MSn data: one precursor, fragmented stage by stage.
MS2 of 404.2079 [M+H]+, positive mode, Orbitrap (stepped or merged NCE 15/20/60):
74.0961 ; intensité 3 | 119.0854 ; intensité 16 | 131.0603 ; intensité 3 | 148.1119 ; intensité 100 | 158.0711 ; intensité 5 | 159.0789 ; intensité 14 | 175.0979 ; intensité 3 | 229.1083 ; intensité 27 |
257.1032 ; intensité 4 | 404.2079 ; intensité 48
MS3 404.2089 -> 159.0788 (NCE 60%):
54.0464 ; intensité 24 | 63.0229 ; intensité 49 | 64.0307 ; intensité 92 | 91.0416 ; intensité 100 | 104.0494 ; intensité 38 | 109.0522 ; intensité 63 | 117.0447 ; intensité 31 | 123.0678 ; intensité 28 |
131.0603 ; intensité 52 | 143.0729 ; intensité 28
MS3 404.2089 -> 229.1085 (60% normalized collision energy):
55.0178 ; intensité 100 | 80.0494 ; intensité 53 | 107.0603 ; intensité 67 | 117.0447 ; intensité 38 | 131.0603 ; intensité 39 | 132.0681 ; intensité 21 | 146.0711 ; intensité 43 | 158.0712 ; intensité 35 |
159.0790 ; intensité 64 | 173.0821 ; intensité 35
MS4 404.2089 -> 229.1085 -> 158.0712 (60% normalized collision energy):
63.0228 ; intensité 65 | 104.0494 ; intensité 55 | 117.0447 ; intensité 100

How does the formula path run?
C23H26N5O2+ -(C14H17N2O2)-> C9H9N3+
C23H26N5O2+ -(C11H13NO)-> C12H13N4O+ -(C3H5NO)-> C9H8N3+
FORMULA: C23H25N5O2
SMILES: Cc1cc(C)c(N2CC(C(=O)NCc3ccnc(-n4ccnc4)c3)CC2=O)c(C)c1
